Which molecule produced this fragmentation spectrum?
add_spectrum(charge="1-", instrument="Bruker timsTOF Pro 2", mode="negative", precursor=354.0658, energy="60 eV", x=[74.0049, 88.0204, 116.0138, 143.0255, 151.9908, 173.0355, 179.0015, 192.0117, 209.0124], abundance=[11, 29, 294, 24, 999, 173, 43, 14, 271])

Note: [M-H]- assumed; M = 354.0658 + 1.0073 = 355.0731 Da.
formula_candidates=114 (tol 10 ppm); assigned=C18H14ClN3O3; error=+2.0 ppm; rdbe=13
Major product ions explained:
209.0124 C9H6ClN2O2-, loss of C9H7NO
179.0015 C8H4ClN2O-, loss of C10H9NO2
173.0355 C9H5N2O2-, loss of C9H8ClNO
151.9908 C7H3ClNO-, loss of C11H10N2O2
116.0138 C7H2NO-, loss of C11H11ClN2O2
Record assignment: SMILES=CNC(=O)c1ccc(Cl)cc1NC(=O)c1cc(-c2ccccc2)no1; formula=C18H14ClN3O3
